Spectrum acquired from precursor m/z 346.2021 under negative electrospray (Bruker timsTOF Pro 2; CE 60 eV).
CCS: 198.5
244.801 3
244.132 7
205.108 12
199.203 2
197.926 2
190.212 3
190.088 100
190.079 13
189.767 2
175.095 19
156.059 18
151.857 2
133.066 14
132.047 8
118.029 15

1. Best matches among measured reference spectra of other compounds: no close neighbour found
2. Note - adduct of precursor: [M-H]-
3. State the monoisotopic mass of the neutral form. 347.2097
4. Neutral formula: C20H29NO4
5. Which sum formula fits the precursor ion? C20H28NO4-
6. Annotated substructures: carboxylic acid; amide; benzene ring; piperidine
7. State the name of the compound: 1-{2-methyl-2-[4-(2-methylpropoxy)phenyl]propanoyl}piperidine-4-carboxylic acid
8. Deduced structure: CC(C)COc1ccc(C(C)(C)C(=O)N2CCC(C(=O)O)CC2)cc1
